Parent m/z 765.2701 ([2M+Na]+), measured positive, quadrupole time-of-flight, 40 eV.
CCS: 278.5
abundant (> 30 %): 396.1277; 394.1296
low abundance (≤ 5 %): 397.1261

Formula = C20H22ClN3O2
Rdbe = 11
